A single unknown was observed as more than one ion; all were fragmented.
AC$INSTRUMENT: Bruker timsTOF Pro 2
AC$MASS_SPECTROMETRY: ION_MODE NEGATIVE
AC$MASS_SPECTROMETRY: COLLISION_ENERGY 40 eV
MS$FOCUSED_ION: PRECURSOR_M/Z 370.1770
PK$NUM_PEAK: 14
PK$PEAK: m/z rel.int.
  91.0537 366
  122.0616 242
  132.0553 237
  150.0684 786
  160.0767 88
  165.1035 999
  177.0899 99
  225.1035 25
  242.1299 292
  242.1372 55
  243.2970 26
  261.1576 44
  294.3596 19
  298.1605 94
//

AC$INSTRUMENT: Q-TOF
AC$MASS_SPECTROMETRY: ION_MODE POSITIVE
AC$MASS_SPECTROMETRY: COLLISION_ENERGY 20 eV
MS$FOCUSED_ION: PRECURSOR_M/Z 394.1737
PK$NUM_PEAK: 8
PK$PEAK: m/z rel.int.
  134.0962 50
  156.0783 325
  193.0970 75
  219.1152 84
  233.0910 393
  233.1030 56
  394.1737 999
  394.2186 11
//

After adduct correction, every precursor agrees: 371.1843 from 370.1770 as [M-H]-; 371.1845 from 394.1737 as [M+Na]+.
Q: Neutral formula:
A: C20H25N3O4
Q: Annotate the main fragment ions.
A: from the [M-H]- precursor, 165.1035 C9H13N2O-; 160.0767 C10H10NO-; 122.0616 C7H8NO-; 91.0537 C7H7-
Q: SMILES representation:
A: Cc1c(C(=O)N(Cc2ccccc2)C(C)C(=O)O)cnn1C1CCOCC1
